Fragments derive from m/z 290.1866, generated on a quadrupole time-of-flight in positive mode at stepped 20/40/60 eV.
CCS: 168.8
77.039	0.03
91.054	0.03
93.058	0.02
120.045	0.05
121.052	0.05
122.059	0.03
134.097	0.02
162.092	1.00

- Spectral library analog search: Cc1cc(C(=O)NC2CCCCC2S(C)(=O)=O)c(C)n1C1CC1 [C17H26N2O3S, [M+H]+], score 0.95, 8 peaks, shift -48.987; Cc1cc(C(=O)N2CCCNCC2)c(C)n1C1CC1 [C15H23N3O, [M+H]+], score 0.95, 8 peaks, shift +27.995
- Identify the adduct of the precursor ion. [M+H]+
- From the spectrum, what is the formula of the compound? C16H23N3O2
- Annotated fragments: 162.092 C10H12NO+, 122.059 C7H8NO+, 121.052 C7H7NO+, 120.045 C7H6NO+, 91.054 C7H7+
- Proposed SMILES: C1CN(C(=O)c2cc(C)n(C3CC3)c2C)CC1CC(N)=O
